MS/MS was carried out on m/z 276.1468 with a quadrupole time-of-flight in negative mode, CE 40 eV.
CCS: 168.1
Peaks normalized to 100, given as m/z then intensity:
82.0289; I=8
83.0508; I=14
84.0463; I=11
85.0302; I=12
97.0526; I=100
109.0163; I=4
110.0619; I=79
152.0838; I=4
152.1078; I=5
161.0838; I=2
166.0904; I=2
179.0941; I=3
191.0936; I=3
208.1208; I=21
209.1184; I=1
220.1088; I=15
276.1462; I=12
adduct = [M-H]-
candidate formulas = C13H19N5O2 (+0.7 ppm), C11H24N3O3P (-5.2 ppm), C11H18F3N5 (+9.5 ppm); 9 CHNOPSFCl formulas within 10 ppm
formula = C13H19N5O2
fragments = 208.1208 C9H14N5O-, 110.0619 C6H8NO-, 97.0526 C3H5N4-, 84.0463 C4H6NO-, 83.0508 C5H7O-
name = 1-cyclopropanecarbonyl-N-(1-methyl-1H-1,2,4-triazol-5-yl)piperidine-3-carboxamide
smiles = Cn1ncnc1NC(=O)C1CCCN(C(=O)C2CC2)C1
